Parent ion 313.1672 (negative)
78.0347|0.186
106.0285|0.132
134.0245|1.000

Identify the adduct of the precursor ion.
[M-H]-
Formulas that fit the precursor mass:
C17H22N4O2 (+0.6 ppm), C11H28Cl2N6 (-2.5 ppm), C12H23ClN8 (+3.4 ppm), C11H24F2N4O4 (-6.6 ppm); 29 CHNOPSFCl formulas within 10 ppm
Assigned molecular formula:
C17H22N4O2
Exercise: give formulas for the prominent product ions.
134.0245 C7H4NO2-; 106.0285 C6H4NO-; 78.0347 C5H4N-
Identify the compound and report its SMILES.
CC(C)C(=O)Nc1ccc(OCc2nnc(C3CC3)n2C)cc1
MS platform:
Bruker timsTOF Pro 2
Which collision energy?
60 eV
Collision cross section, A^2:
177.3
